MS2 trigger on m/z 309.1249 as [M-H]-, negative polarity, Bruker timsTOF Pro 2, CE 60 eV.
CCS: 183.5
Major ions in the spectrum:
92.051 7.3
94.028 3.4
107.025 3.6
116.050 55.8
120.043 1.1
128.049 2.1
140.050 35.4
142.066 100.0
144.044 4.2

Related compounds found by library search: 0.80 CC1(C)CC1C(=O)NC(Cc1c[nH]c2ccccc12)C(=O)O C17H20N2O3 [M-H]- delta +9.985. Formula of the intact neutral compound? C18H18N2O3. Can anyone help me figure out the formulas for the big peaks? 142.066 C10H8N-, 140.050 C10H6N-, 107.025 C5H3N2O-, 94.028 C5H4NO-, 92.051 C6H6N-. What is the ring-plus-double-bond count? 11. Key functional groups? amide; alcohol; benzene ring; pyridine. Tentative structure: C1(O)CC2(C1)CC2NC(=O)c1ccc(=O)n(-c2ccccc2)c1.
